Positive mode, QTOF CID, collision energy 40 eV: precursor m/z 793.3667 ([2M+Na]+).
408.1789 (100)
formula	C22H27NO5
